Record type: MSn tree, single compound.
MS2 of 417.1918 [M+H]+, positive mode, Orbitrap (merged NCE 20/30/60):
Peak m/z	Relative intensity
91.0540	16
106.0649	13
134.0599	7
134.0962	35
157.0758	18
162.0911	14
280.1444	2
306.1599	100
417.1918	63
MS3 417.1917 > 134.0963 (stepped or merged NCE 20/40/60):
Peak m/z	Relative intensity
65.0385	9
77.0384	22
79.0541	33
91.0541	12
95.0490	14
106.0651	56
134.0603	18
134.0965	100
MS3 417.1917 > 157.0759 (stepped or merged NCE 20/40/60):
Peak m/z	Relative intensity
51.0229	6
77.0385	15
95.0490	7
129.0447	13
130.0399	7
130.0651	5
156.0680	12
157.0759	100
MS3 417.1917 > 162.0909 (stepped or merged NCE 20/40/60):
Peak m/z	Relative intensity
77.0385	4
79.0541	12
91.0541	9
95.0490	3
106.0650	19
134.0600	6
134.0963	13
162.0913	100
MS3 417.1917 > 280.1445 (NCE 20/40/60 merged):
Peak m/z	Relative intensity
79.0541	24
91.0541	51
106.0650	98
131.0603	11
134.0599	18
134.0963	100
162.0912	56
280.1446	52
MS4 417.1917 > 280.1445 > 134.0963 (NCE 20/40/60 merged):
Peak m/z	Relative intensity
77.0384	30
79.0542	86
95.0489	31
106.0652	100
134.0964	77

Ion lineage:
C24H25N4O3+ -(C15H13N3O3)-> C9H12N+
C24H25N4O3+ -(C14H16N2O3)-> C10H9N2+
C24H25N4O3+ -(C14H13N3O2)-> C10H12NO+
C24H25N4O3+ -(C7H7NO2)-> C17H18N3O+ -(C8H6N2O)-> C9H12N+
From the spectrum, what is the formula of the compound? C24H24N4O3. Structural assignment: CCN(C(=O)Cn1c(C(C)NC(=O)c2ccco2)nc2ccccc21)c1ccccc1.
